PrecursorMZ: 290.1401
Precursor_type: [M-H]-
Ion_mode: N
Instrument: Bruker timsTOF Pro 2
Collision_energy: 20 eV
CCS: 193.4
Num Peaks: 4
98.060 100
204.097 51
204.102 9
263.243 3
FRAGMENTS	204.102 C12H14NO2-; 98.060 C5H8NO-
FORMULA	C16H21NO4
RDBE	7
GROUPS	carboxylic acid; amide; benzene ring
NAME	4-(4-{[(2-methylcyclopropyl)formamido]methyl}phenoxy)butanoic acid
SMILES	C1(C)CC1C(=O)NCc1ccc(OCCCC(=O)O)cc1
